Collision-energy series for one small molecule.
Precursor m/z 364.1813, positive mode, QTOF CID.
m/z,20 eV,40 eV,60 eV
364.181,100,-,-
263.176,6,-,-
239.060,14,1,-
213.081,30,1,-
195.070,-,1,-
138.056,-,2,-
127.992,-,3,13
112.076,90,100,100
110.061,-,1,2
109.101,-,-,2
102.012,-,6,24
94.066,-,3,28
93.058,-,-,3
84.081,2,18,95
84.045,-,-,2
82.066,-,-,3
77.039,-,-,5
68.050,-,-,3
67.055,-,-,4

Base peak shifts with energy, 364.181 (C17H26N5O2S+) first, then 112.076 (C6H10NO+) at the top of the ramp.
{"adduct": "[M+H]+", "formula": "C17H25N5O2S", "smiles": "O=C(Nc1nncs1)C1CCN(C(=O)NCC2CC3CCC2C3)CC1"}
